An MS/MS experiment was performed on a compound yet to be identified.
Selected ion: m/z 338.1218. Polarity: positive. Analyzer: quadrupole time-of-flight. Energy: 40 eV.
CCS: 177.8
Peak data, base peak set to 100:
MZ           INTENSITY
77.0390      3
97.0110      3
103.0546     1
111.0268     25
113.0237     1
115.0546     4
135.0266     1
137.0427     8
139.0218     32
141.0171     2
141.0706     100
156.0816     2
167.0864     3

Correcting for [M+H]+, the parent compound comes out at 338.1218 - 1.0073 = 337.1145 Da.
Note: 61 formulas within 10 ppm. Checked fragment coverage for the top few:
C17H20FNO3S -0.8 ppm, 100%
C11H21FN5O2PS +2.3 ppm, 99%
C20H19NO2S +2.6 ppm, 98%
C10H17F2N7O2S +3.8 ppm, 100%
Both C20H19NO2S and C17H20FNO3S account for the product ions equally. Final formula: C20H19NO2S (+2.6 ppm, RDBE 12).
Explaining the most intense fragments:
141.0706 C11H9+, loss of C9H11NO2S
139.0218 C7H7OS+, loss of C13H13NO
137.0427 C8H9S+, loss of C12H11NO2
111.0268 C6H7S+, loss of C14H13NO2
97.0110 C5H5S+, loss of C15H15NO2
77.0390 C6H5+, loss of C14H15NO2S; phenyl
Output: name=N-[(naphthalen-2-yl)methyl]-2-{4H,5H,7H-thieno[2,3-c]pyran-7-yl}acetamide; formula=C20H19NO2S; smiles=c12ccsc1C(CC(=O)NCc1ccc3ccccc3c1)OCC2
